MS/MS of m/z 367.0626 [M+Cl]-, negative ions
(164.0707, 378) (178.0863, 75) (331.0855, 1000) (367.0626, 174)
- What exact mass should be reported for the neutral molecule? 332.0928
- Give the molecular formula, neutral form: C17H17ClN2O3
- Which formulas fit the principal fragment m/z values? 331.0855 C17H16ClN2O3-
- 2D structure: O=C(CN1C(=O)C2C3CCC(C3)C2C1=O)Nc1cccc(Cl)c1
- MS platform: Orbitrap ID-X
- Collision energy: merged NCE 15/20/60
